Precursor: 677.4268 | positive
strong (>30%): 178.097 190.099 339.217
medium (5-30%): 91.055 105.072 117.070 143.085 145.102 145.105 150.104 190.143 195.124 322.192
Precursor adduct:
[2M+H]+
MolecularFormula:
C20H26N4O
Structurally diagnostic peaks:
91.055 = benzyl/tropylium
Output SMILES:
Cc1ccccc1C1CC(NC2CCC(=O)NC2c2ccnn2C)C1
Instrument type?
Bruker timsTOF Pro 2
Collision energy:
20/40/60 eV combined
CCS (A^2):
273.0
